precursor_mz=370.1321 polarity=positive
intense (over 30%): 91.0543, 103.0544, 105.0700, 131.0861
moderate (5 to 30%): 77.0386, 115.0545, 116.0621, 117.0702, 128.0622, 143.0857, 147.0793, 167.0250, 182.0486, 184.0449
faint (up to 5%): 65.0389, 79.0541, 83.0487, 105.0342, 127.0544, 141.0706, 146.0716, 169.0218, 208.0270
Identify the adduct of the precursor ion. [M+H]+. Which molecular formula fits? C20H20ClN3O2. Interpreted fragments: 182.0486 C8H9ClN3+; 131.0861 C10H11+; 128.0622 C10H8+; 117.0702 C9H9+; 115.0545 C9H7+; 105.0700 C8H9+; 103.0544 C8H7+; 91.0543 C7H7+. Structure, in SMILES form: Cn1c(NC(=O)C2(c3ccccc3)CCOCC2)nc2cc(Cl)ccc21. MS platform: Bruker timsTOF Pro 2. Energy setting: 60 eV. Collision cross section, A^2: 189.2.
